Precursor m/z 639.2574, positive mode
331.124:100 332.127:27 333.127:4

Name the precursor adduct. [2M+Na]+. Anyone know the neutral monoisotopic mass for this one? 308.1336. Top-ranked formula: C16H18F2N2O2. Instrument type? Bruker timsTOF Pro 2. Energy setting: 60 eV. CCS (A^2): 257.9.
